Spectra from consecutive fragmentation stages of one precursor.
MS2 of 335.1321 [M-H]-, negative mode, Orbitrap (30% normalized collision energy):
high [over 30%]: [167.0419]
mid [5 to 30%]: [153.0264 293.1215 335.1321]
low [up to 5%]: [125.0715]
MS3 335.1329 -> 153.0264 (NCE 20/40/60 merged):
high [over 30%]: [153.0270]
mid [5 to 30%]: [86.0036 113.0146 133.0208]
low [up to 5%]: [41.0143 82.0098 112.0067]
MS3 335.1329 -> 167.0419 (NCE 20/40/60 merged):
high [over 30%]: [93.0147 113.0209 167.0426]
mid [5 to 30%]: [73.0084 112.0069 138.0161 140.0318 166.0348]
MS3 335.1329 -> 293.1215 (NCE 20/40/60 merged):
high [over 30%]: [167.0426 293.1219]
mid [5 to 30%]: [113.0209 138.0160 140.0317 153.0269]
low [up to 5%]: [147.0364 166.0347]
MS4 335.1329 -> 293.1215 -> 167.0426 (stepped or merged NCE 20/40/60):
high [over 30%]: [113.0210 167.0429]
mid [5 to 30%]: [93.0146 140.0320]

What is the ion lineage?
C16H17F2N4O2- -(C9H14N2O2)-> C7H3F2N2-
C16H17F2N4O2- -(C8H12N2O2)-> C8H5F2N2-
C16H17F2N4O2- -(C2H2O)-> C14H15F2N4O- -(C6H10N2O)-> C8H5F2N2-
1. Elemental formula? C16H18F2N4O2
2. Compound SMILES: CC(=O)N1CCC(NC(=O)Cn2cnc3cc(F)c(F)cc32)CC1
